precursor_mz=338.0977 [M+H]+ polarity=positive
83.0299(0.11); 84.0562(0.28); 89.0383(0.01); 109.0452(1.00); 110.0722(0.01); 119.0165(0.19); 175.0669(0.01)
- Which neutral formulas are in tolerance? C15H16FN3O3S (+2.3 ppm), C23H15NS (-6.2 ppm), C17H17ClFNO3 (+6.9 ppm), C12H12FN7O4 (-9.1 ppm); 85 CHNOPSFCl formulas within 10 ppm
- Which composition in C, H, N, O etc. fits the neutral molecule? C15H16FN3O3S
- What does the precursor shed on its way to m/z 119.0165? C11H10FN3O
- Which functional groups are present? amide; sulfone; benzene ring; pyrazole; aryl fluoride
- Deduced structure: C(C(=O)Nc1ccnn1C1CCS(=O)(=O)C1)c1cccc(F)c1
- Instrument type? Bruker timsTOF Pro 2
- CE: 60 eV
- CCS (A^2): 174.6
